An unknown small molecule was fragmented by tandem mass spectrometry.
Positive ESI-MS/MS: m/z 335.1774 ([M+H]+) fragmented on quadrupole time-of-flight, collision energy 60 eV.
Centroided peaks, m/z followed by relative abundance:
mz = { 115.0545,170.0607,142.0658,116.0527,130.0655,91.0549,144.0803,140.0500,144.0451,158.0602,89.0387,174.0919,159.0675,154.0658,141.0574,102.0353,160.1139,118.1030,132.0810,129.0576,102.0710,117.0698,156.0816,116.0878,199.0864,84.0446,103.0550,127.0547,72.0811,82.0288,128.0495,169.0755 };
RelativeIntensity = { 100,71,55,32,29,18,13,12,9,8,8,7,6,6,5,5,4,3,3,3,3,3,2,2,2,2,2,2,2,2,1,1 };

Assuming [M+H]+, subtracting the adduct gives 335.1774 - 1.0073 = 334.1701 Da for the neutral.
Mass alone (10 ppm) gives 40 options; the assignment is C18H23FN2O3, error +2.6 ppm, RDBE 8.
Formulas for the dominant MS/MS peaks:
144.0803 C10H10N+, loss of C8H14FNO3
142.0658 C7H9FNO+, loss of C11H15NO2
140.0500 C10H6N+, loss of C8H18FNO3
130.0655 C9H8N+, loss of C9H16FNO3
116.0527 C5H7FNO+, loss of C13H17NO2
115.0545 C9H7+, loss of C9H17FN2O3
91.0549 C4H8FO+, loss of C14H16N2O2
So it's COCCn1c(C(=O)N2CCCOC(CF)C2)cc2ccccc21, which fits C18H23FN2O3.
Note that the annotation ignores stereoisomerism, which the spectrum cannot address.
